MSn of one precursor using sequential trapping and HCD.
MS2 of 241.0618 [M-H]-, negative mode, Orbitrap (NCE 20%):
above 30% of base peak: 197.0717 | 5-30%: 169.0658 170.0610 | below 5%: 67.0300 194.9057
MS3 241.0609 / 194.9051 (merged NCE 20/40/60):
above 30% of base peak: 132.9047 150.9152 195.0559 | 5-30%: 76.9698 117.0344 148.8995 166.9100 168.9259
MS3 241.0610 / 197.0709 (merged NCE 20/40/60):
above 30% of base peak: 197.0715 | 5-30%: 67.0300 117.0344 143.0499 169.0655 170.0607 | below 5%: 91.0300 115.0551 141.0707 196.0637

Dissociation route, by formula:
C13H9N2O3-, minus CO2 gives C12H9N2O-
What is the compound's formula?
C13H10N2O3
Tentative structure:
O=C(O)c1oc2ccccc2c1Cn1cccn1
